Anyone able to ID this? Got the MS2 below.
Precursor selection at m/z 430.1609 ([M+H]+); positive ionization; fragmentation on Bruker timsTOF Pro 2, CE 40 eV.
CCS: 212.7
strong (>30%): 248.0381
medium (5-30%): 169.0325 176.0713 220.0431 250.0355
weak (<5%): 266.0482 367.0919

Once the [M+H]+ adduct is accounted for, M = 430.1609 - 1.0073 = 429.1536 Da.
Taking C22H24FN3O3S from the 172 candidates at 10 ppm (+3.2 ppm error, RDBE 12).
The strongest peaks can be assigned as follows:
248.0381 C12H10NO3S+, loss of C10H15FN2
220.0431 C11H10NO2S+, loss of C11H15FN2O
Bond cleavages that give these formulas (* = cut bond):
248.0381 *C(=O)c1csc(-c2ccc(OC)c(OC)c2)n1
220.0431 *c1csc(-c2ccc(OC)c(OC)c2)n1
With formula C22H24FN3O3S, the structure that explains the spectrum is COc1ccc(-c2nc(C(=O)NCC(c3cccc(F)c3)N(C)C)cs2)cc1OC.
